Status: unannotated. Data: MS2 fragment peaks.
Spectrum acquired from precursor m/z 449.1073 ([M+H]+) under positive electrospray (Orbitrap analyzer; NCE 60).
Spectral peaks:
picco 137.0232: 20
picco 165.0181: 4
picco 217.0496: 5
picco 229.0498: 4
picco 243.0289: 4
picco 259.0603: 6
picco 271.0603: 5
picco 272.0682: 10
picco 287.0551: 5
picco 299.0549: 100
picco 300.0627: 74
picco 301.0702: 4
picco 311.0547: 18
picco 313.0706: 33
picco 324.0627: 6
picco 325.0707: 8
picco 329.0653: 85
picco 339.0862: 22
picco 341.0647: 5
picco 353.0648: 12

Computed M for [M+H]+: 449.1073 - 1.0073 = 448.1000
Candidate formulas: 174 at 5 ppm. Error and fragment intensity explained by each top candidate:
C11H17F5N10S2 +0.2 ppm, 89%
C15H21N4O10P +1.1 ppm, 97%
C21H20O11 -1.2 ppm, 97%
Fragment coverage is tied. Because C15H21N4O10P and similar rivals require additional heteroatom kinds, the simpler C21H20O11 is chosen (-1.2 ppm; RDBE 12).
Reading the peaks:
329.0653 C17H13O7+, loss of C4H8O4
313.0706 C17H13O6+, loss of C4H8O5
311.0547 C17H11O6+, loss of C4H10O5
300.0627 C16H12O6+, loss of C5H9O5
299.0549 C16H11O6+, loss of C5H10O5
Substructure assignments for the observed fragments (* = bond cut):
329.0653 *C(O)C(*)c1c(O)cc(O)c2c(=O)cc(-c3ccc(O)c(O)c3)oc12
300.0627 *C(*)c1c(O)cc(O)c2c(=O)cc(-c3ccc(O)c(O)c3)oc12
299.0549 *C(*)c1c(O)cc(O)c2c(=O)cc(-c3ccc(O)c(O)c3)oc12
The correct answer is Orientin, C21H20O11, SMILES O=c1cc(-c2ccc(O)c(O)c2)oc2c(C3OC(CO)C(O)C(O)C3O)c(O)cc(O)c12.
No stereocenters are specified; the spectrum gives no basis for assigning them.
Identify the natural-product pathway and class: Shikimates and Phenylpropanoids; Flavonoids; Flavones
